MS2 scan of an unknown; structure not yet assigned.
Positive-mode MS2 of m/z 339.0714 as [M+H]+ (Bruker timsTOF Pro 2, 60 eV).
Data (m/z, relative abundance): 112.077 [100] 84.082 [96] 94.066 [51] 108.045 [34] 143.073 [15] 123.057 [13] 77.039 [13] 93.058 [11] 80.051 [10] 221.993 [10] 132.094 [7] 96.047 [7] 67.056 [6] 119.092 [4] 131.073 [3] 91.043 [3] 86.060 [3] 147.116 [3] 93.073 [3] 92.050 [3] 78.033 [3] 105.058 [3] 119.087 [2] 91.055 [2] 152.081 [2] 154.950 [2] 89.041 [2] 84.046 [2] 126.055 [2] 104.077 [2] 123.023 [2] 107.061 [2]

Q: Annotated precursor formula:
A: C15H20BrN2O2+
Q: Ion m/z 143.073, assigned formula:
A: C10H9N+
Q: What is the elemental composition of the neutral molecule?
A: C15H19BrN2O2
Q: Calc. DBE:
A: 7
Q: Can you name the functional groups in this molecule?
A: amide; benzene ring; piperidine; aryl bromide
Q: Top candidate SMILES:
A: C(=O)(Nc1ccc(Br)cc1)C1CCN(C(=O)CC)CC1
Q: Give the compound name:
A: N-(4-bromophenyl)-1-propanoylpiperidine-4-carboxamide
